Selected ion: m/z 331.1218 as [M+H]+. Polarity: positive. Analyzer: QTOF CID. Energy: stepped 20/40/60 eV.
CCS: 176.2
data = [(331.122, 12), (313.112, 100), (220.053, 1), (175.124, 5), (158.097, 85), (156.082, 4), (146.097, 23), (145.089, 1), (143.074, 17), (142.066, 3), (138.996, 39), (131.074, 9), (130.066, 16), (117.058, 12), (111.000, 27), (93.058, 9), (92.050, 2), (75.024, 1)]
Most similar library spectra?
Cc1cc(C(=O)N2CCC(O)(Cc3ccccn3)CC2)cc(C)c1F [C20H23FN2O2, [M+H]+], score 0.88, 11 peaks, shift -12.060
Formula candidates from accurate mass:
C11H19ClN8S (+1.0 ppm), C10H21Cl2FN6O (+2.2 ppm), C18H19ClN2O2 (+3.1 ppm), C15H23Cl2F3 (+4.9 ppm), C12H19F4N2O2P (+7.6 ppm); 65 CHNOPSFCl formulas within 10 ppm
Proposed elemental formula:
C18H19ClN2O2
Any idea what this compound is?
1-(3-chlorobenzoyl)-4-[(pyridin-2-yl)methyl]piperidin-4-ol
Structural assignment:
O=C(c1cccc(Cl)c1)N1CCC(O)(Cc2ccccn2)CC1
